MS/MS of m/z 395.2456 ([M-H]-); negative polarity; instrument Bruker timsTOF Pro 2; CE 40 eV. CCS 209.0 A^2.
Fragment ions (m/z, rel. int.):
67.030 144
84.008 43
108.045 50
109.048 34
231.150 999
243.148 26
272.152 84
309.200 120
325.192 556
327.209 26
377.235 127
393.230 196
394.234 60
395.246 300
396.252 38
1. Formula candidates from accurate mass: C14H34FN8O2P (+0.6 ppm), C23H32N4O2 (+0.9 ppm), C17H38Cl2N6 (-1.6 ppm), C15H36N6O4S (+2.5 ppm), C28H32N2 (-9.3 ppm); 43 CHNOPSFCl formulas within 10 ppm
2. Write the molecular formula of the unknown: C23H32N4O2
3. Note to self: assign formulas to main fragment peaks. 377.235 C23H29N4O-; 309.200 C20H25N2O-; 272.152 C16H20N2O2-; 231.150 C14H19N2O-; 67.030 C3H3N2-
4. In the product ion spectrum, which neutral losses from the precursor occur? H2O (water) to 377.235
5. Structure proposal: CC1(C(=O)NC2CC(Cn3cccn3)CC2O)CCN(Cc2ccccc2)CC1
6. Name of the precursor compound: rac-1-benzyl-N-[(1R,2R)-2-hydroxy-4-[(1H-pyrazol-1-yl)methyl]cyclopentyl]-4-methylpiperidine-4-carboxamide
